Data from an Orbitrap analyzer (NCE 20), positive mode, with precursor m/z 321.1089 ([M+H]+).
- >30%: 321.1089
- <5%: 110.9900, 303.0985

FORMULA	C16H20N2OS2
SMILES	C1Cc2nc(NC(=O)c3cccs3)sc2CC1C(C)(C)C
